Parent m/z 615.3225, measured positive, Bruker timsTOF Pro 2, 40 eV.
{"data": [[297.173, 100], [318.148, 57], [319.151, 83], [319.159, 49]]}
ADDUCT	[2M+Na]+
FORMULA	C14H24N4OS
